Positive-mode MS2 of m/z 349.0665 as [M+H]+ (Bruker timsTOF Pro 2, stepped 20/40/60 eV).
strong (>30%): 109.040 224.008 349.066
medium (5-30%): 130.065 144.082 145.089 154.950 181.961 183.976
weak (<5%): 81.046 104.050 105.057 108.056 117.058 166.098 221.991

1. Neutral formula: C15H17BrN4O
2. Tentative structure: Cn1cnc(C(=O)NC2CCN(c3ccccc3Br)C2)c1
3. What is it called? N-[1-(2-bromophenyl)pyrrolidin-3-yl]-1-methyl-1H-imidazole-4-carboxamide
